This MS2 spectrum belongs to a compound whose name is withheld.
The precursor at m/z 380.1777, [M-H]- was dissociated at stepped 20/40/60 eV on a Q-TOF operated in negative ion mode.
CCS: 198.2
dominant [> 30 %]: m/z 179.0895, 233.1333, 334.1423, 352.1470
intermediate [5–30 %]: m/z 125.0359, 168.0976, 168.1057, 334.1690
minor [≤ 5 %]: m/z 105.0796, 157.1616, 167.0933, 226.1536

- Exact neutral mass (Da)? 381.1853
- Which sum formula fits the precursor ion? C22H23FN3O2-
- From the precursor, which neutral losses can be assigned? C2H4 (ethylene) to 352.1470
- Formula: C22H24FN3O2
- Substructure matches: amide, benzene ring, imidazole, aryl fluoride
- Structure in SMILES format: CCn1c(CNC(=O)C2(c3cccc(F)c3)CCOCC2)nc2ccccc21
- Any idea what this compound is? N-[(1-ethyl-1H-1,3-benzodiazol-2-yl)methyl]-4-(3-fluorophenyl)oxane-4-carboxamide
